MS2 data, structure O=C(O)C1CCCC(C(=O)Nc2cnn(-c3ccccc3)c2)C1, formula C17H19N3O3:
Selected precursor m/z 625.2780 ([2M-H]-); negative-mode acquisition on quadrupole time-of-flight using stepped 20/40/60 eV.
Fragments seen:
Big peaks (> 30 %): m/z 312.1365
Mid-size peaks (5–30 %): m/z 268.1461
Small peaks (≤ 5 %): m/z 241.1344; 294.1251
